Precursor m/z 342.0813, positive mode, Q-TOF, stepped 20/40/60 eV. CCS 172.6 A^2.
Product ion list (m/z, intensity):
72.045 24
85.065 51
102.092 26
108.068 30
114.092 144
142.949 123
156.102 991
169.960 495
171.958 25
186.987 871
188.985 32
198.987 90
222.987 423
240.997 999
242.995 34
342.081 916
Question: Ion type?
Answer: [M+H]+
Question: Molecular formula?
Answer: C14H20BrN3O2
Question: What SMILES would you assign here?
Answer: Cc1nc(NC(=O)CCNC(=O)C(C)(C)C)ccc1Br
